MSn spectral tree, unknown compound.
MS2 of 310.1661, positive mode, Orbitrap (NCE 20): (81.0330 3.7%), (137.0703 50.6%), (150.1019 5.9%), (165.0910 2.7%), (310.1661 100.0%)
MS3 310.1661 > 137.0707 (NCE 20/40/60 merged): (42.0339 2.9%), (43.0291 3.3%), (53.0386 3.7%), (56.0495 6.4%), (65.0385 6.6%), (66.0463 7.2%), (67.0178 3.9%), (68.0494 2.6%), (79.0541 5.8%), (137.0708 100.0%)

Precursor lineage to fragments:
C17H20N5O+ -(C10H11N3)-> C7H9N2O+
Q: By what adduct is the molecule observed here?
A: [M+H]+
Q: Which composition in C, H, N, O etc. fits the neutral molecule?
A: C17H19N5O
Q: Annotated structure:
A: Cc1nn(C)c(C)c1C(=O)N1CC(n2cnc3ccccc32)C1
